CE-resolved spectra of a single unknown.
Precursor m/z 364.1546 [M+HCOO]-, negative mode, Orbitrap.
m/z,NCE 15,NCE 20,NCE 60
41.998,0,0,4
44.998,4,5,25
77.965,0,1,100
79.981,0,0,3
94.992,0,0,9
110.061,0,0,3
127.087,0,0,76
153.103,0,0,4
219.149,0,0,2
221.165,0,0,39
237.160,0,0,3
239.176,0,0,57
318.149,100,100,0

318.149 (C13H24N3O4S-) dominates at low energy and 77.965 (NO2S-) at high energy.
{"fragments": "318.149 C13H24N3O4S-; 239.176 C13H23N2O2-; 221.165 C13H21N2O-; 127.087 C6H11N2O-; 77.965 NO2S-", "formula": "C13H25N3O4S", "smiles": "NS(=O)(=O)N1CCC(C(=O)NC2CCC(CO)CC2)CC1"}
